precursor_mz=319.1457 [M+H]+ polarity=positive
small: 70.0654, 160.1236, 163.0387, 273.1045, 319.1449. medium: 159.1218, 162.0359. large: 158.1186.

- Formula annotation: C17H19FN2O3
- Fragment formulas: 162.0359 C9H5FNO+, 158.1186 C8H16NO2+, 70.0654 C4H8N+
- Structure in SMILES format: CCOC(=O)CC1CCCN1C(=O)c1c[nH]c2cc(F)ccc12
- Instrument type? Bruker timsTOF Pro 2
- Which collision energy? 20 eV
- CCS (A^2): 175.4
